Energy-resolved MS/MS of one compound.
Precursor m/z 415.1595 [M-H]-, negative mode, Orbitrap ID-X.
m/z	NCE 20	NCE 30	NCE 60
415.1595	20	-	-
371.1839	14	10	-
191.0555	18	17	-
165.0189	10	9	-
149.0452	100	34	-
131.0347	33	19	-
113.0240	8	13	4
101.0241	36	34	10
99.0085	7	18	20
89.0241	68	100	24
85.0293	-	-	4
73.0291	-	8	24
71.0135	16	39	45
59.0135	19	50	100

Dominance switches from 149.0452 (C5H9O5-) to 59.0135 (C2H3O2-) across the collision energy range.
fragments: 191.0555 C7H11O6-; 149.0452 C5H9O5-; 131.0347 C5H7O4-; 113.0240 C5H5O3-; 101.0241 C4H5O3-; 99.0085 C4H3O3-; 89.0241 C3H5O3-; 73.0291 C3H5O2-
formula: C19H28O10
class: Organic oxygen compounds > Organooxygen compounds > Carbohydrates and carbohydrate conjugates
smiles: OCC1(O)COC(OCC2OC(OCCc3ccccc3)C(O)C(O)C2O)C1O
name: Icariside D1
reported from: Atractylodes lancea, Atractylodes japonica, Helichrysum arenarium
